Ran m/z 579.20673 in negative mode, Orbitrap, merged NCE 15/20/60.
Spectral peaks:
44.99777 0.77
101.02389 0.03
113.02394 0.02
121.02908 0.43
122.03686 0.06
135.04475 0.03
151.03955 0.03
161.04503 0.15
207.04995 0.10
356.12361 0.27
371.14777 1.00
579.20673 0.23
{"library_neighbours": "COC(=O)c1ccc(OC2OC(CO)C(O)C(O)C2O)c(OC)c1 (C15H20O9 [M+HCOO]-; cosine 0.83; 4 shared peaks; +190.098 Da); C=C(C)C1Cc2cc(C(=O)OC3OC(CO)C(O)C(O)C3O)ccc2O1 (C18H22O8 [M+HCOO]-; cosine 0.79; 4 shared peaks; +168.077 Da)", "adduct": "[M+HCOO]-", "formula": "C27H34O11", "np_class": "Shikimates and Phenylpropanoids; Lignans; Furofuranoid lignans", "name": "Phillyrin", "smiles": "COc1ccc(C2OCC3C(c4ccc(OC5OC(CO)C(O)C(O)C5O)c(OC)c4)OCC23)cc1OC", "reported_from": "Forsythia suspensa, Phillyrea latifolia, Forsythia koreana, among others"}
